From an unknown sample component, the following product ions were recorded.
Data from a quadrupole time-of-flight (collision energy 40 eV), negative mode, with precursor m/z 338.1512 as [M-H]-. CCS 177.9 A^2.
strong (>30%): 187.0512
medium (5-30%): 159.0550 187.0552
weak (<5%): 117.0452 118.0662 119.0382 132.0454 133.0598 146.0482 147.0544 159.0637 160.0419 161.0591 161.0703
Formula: C19H21N3O3
Smiles: CCCOc1ccccc1NC(=O)Cn1c(C)cc(C)c(C#N)c1=O
